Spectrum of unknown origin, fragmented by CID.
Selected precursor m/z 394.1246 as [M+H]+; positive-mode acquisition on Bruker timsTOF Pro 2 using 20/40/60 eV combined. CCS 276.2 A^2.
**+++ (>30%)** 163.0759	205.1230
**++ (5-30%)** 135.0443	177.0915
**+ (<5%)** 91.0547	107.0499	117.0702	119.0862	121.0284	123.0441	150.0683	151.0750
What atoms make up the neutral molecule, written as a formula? C18H23N3O3S2
SMILES: s1c(C)nnc1SCC(=O)NC(c1ccc2c(c1)OCCCO2)C(C)C
